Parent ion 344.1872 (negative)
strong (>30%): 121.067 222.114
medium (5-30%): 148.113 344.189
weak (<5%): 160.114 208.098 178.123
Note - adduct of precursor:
[M-H]-
Formula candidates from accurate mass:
C13H27N7O2S (-0.6 ppm), C20H27NO4 (+1.4 ppm), C10H28FN7O3S (-3.9 ppm), C16H23N7O2 (+9.1 ppm), C15H25F2N5O2 (-9.1 ppm); 28 CHNOPSFCl formulas within 10 ppm
Formula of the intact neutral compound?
C20H27NO4
Can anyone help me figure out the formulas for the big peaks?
222.114 C12H16NO3-, 148.113 C10H14N-, 121.067 C8H9O-
Which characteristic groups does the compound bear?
carboxylic acid, amide, benzene ring
SMILES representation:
Cc1cccc(C)c1OCC(C)NC(=O)C12CCC(C(=O)O)(CC1)C2
Name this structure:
4-{[1-(2,6-dimethylphenoxy)propan-2-yl]carbamoyl}bicyclo[2.2.1]heptane-1-carboxylic acid
Instrument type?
Bruker timsTOF Pro 2
CE:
40 eV
CCS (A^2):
198.4
